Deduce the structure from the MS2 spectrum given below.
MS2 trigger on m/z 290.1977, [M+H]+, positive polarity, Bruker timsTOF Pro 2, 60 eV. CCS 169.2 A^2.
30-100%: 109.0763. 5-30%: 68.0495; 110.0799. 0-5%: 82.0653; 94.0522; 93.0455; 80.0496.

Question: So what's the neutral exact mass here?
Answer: 289.1903
Question: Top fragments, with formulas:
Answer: 109.0763 C6H9N2+; 82.0653 C5H8N+; 68.0495 C4H6N+
Question: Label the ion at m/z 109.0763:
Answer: C6H9N2+
Question: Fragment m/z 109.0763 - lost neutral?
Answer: C9H15N3O
Question: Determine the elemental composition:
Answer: C15H23N5O
Question: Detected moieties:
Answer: tertiary amine, piperidine, pyrazole
Question: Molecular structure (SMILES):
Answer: Cc1nnc(C2CCCN(Cc3cn(C)nc3C)C2C)o1
